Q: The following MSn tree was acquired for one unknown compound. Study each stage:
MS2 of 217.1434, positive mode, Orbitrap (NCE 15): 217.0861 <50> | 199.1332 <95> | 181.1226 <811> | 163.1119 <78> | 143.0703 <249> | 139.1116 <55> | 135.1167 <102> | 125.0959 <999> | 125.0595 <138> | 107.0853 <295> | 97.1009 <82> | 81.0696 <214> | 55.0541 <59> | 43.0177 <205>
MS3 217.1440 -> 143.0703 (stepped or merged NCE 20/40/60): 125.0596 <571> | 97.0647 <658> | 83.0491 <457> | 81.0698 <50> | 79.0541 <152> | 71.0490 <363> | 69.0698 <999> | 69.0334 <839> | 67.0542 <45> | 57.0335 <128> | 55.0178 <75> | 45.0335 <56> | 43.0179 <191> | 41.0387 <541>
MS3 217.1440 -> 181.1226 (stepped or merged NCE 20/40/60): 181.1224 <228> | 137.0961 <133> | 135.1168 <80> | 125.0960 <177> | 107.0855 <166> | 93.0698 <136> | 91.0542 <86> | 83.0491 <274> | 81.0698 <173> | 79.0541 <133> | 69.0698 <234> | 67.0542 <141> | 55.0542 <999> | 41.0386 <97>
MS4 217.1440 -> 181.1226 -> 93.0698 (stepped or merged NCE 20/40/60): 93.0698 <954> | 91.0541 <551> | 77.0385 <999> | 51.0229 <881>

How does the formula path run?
C11H21O4+ -(C4H10O)-> C7H11O3+
C11H21O4+ -(H4O2)-> C11H17O2+ -(C4H8O2)-> C7H9+
Adduct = [M+H]+
Formula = C11H20O4
Class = Organoheterocyclic compounds > Oxolanes
Name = Homononactinic acid
Smiles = O=C(O)C(C)C1CCC(CC(O)CC)O1
